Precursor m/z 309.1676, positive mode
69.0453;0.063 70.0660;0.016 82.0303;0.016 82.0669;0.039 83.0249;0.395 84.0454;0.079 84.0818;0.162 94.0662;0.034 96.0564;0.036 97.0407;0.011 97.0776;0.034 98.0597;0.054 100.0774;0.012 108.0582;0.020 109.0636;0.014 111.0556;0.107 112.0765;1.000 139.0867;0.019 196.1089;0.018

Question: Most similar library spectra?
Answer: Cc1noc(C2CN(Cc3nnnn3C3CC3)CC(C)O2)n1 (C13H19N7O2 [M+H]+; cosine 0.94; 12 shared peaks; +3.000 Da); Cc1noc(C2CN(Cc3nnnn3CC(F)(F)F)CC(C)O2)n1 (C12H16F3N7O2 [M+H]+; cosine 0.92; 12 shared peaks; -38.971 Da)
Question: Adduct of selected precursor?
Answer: [M+H]+
Question: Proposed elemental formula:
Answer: C13H20N6O3
Question: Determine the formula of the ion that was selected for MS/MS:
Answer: C13H21N6O3+
Question: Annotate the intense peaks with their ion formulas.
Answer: 112.0765 C6H10NO+; 111.0556 C5H7N2O+; 98.0597 C5H8NO+; 84.0818 C5H10N+; 84.0454 C4H6NO+; 83.0249 C3H3N2O+; 82.0669 C5H8N+; 69.0453 C3H5N2+
Question: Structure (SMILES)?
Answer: C1C(C)OC(c2nc(C)no2)CN1Cc1nc(N(C)C)no1
Question: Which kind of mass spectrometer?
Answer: Bruker timsTOF Pro 2
Question: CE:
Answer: 60 eV
Question: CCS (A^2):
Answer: 171.8
